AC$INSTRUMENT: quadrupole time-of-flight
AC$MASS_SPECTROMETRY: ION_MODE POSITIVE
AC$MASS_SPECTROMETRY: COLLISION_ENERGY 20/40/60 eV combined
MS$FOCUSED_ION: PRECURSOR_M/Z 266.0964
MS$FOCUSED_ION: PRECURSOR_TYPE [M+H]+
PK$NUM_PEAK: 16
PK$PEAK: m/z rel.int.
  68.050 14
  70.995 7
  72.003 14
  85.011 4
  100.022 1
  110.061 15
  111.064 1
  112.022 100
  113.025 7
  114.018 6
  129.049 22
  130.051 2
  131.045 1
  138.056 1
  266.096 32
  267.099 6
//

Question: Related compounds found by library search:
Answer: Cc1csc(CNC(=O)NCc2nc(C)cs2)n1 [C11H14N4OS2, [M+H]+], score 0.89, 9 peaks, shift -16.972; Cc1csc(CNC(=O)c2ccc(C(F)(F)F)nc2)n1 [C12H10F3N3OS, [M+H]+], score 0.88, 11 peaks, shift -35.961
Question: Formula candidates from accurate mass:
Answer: C12H15N3O2S (+2.4 ppm), C14H13F2NO2 (-8.7 ppm), C6H15ClF3N5O (-9.8 ppm); 23 CHNOPSFCl formulas within 10 ppm
Question: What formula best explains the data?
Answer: C12H15N3O2S
Question: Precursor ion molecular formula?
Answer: C12H16N3O2S+
Question: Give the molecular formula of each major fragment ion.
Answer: 129.049 C5H9N2S+, 112.022 C5H6NS+, 110.061 C6H8NO+
Question: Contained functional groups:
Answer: amide; thiazole
Question: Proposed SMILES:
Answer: c1(CNC(=O)Cc2c(C)noc2C)nc(C)cs1
Question: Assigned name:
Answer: 2-(3,5-dimethyl-1,2-oxazol-4-yl)-N-[(4-methyl-1,3-thiazol-2-yl)methyl]acetamide
